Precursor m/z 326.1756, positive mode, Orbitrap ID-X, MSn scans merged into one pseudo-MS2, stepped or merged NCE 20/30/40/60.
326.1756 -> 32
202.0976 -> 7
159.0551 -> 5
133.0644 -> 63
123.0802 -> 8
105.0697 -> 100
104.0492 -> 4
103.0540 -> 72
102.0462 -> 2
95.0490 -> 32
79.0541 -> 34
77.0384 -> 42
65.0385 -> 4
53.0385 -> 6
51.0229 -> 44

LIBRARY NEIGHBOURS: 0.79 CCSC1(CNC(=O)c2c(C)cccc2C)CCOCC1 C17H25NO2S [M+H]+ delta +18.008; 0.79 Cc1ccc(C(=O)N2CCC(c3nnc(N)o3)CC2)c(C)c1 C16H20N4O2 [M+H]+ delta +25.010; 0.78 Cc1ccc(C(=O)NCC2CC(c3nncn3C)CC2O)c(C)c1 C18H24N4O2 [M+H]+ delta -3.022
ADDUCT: [M+H]+
FORMULA: C20H23NO3
DIAGNOSTIC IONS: 77.0384 = phenyl
CLASS: Organoheterocyclic compounds / Isoquinolines and derivatives
GROUPS: amide; methoxy; benzene ring
SMILES: COc1cc2c(cc1OC)CN(C(=O)c1cccc(C)c1C)CC2
